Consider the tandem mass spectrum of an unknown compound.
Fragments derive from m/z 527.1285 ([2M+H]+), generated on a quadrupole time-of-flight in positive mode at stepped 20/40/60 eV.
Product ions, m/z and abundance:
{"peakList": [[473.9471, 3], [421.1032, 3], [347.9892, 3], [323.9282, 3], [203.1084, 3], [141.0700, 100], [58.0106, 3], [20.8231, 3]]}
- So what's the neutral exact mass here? 263.0616
- State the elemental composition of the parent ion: C26H27N2O6S2+
- What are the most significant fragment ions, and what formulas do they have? 141.0700 C11H9+
- Label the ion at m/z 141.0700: C11H9+
- Molecular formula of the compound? C13H13NO3S
- From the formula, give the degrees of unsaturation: 8
- List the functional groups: amide; sulfone; benzene ring
- Proposed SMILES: c1ccc2cccc(CS(=O)(=O)CC(N)=O)c2c1
